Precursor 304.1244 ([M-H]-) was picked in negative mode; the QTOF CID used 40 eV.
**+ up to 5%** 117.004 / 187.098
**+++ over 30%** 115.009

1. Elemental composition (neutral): C14H19N5OS
2. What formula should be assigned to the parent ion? C14H18N5OS-
3. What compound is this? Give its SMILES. CCC(C)c1ccccc1NC(=O)CSc1nnnn1C
